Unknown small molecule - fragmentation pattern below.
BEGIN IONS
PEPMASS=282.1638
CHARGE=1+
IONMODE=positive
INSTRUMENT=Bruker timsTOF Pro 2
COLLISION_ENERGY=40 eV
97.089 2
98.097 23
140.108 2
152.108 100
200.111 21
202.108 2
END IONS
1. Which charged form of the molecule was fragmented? [M+H]+
2. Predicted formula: C14H23N3OS
3. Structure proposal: CSCCC(=O)N1CCCCC1Cn1cc(C)cn1
